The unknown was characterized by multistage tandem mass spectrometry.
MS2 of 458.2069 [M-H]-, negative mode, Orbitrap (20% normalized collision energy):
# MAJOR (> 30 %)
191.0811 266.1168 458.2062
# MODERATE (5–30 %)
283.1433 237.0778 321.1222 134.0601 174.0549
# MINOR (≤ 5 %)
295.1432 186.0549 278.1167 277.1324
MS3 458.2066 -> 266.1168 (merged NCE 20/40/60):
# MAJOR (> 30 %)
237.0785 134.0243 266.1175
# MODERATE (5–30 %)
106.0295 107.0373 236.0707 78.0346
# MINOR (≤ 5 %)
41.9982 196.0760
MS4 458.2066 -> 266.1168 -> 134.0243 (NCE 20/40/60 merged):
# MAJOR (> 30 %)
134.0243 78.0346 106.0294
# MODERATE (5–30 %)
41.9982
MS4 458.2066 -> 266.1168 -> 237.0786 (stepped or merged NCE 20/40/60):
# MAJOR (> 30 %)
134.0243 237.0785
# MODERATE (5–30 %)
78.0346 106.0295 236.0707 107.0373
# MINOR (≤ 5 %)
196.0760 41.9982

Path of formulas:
C27H28N3O4- -(C10H12N2O2)-> C17H16NO2- -(C10H12)-> C7H4NO2-
C27H28N3O4- -(C10H12N2O2)-> C17H16NO2- -(C2H5)-> C15H11NO2-
1. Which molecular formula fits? C27H29N3O4
2. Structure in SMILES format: CCOc1ccc(NC(=O)C(Cc2ccccc2)NC(=O)CNC(=O)c2ccc(C)cc2)cc1
